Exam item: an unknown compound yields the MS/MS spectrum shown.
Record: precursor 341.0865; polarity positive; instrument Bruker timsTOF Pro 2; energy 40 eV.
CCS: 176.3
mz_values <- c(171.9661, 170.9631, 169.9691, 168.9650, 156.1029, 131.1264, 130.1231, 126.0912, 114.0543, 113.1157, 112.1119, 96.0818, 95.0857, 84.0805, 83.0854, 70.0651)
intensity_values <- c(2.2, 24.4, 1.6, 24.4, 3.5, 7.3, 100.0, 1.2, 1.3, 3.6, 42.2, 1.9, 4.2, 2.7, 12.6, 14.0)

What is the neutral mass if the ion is [M+H]+? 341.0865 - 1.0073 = 340.0792 Da.
The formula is C15H21BrN2O2 (+1.7 ppm, RDBE 6).
Formulas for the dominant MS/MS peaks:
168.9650 C7H6Br+, loss of C8H16N2O2
156.1029 C8H14NO2+, loss of C7H8BrN
130.1231 C7H16NO+, loss of C8H6BrNO
112.1119 C7H14N+, loss of C8H8BrNO2
95.0857 C7H11+, loss of C8H11BrN2O2
83.0854 C6H11+, loss of C9H11BrN2O2
70.0651 C4H8N+, loss of C11H14BrNO2
Substructure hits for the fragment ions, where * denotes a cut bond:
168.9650 *Cc1ccc(Br)cc1
156.1029 *C(=O)N1CCC(C)(CO)CC1
130.1231 *N1CCC(C)(CO)CC1
112.1119 *CC1(C)CCN(*)CC1
These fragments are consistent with N-[(4-bromophenyl)methyl]-4-(hydroxymethyl)-4-methylpiperidine-1-carboxamide, C15H21BrN2O2 (CC1(CO)CCN(C(=O)NCc2ccc(Br)cc2)CC1).
